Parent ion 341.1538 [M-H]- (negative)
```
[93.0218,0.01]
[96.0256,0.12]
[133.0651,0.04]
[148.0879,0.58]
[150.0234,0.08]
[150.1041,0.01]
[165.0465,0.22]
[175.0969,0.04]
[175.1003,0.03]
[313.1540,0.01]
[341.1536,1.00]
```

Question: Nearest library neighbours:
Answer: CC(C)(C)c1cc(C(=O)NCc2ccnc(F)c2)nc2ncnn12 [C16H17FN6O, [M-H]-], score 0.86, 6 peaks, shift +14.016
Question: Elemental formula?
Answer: C17H19FN6O
Question: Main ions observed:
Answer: 165.0465 C8H6FN2O-; 96.0256 C5H3FN-
Question: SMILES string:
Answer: CC(NC(=O)c1cc(C(C)(C)C)n2ncnc2n1)c1cncc(F)c1
Question: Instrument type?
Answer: Bruker timsTOF Pro 2
Question: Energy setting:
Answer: 20/40/60 eV combined
Question: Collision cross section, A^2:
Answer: 187.7
